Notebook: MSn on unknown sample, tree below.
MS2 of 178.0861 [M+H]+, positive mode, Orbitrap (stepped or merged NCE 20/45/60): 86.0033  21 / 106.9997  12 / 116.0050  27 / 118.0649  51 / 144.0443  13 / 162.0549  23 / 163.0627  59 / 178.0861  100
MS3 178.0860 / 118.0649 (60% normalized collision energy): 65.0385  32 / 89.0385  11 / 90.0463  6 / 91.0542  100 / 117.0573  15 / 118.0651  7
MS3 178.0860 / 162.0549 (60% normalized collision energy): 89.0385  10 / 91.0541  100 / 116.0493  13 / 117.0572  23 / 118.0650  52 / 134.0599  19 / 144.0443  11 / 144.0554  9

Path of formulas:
C10H12NO2+, minus C2H4O2 gives C8H8N+
C10H12NO2+, minus CH4 gives C9H8NO2+
{"formula": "C10H11NO2", "smiles": "CN1CCc2cc(C(=O)O)ccc21"}
